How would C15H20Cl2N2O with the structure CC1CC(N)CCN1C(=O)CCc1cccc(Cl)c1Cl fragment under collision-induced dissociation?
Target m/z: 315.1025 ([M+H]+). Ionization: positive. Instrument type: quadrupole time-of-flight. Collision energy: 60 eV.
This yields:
strong (>30%): 172.993 [C8H7Cl2+] 158.977 [C7H5Cl2+] 137.016 [C8H6Cl+] 102.047 [C8H6+] 101.040 [C8H5+] 98.098 [C6H12N+]
medium (5-30%): 129.045 75.024 [C6H3+]
weak (<5%): 123.001 [C7H4Cl+] 112.008 [C6H5Cl+] 111.000 [C6H4Cl+]
CCS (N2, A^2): 167.4
